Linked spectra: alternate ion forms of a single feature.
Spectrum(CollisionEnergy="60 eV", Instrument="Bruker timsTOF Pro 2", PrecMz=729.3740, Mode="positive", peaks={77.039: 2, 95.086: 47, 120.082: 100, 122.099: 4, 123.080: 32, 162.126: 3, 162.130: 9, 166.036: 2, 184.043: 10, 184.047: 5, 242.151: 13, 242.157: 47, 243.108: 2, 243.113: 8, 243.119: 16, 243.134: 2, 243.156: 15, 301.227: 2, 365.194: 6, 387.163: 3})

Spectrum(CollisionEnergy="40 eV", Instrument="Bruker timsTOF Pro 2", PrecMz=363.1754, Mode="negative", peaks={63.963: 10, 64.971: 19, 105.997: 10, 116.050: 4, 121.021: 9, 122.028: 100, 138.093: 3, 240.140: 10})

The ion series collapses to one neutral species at 364.1834 from 729.3740 as [2M+H]+, 364.1827 from 363.1754 as [M-H]-.
{"formula": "C19H28N2O3S", "fragments": "from the [M-H]- precursor, 240.140 C16H18NO-; 122.028 C3H8NO2S-; 105.997 C2H4NO2S-; 64.971 HO2S-; 63.963 O2S-", "smiles": "CC(C)NS(=O)(=O)Cc1ccccc1CNC(=O)C1CC2CCC1C2", "name": "N-[(2-{[(propan-2-yl)sulfamoyl]methyl}phenyl)methyl]bicyclo[2.2.1]heptane-2-carboxamide"}
